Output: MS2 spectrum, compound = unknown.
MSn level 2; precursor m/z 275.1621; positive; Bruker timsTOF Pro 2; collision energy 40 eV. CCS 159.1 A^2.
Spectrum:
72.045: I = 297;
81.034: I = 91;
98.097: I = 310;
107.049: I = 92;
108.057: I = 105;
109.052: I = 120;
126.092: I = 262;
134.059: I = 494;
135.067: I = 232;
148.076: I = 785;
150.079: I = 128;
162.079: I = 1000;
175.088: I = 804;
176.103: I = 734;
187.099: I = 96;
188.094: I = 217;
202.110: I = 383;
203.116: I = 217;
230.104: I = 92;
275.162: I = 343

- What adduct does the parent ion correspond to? [M+H]+
- Formula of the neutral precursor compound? C13H18N6O
- Structure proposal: C(=O)(C1CCCN1c1cc(C)nc2ncnn12)N(C)C
- Name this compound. N,N-dimethyl-1-{5-methyl-[1,2,4]triazolo[1,5-a]pyrimidin-7-yl}pyrrolidine-2-carboxamide
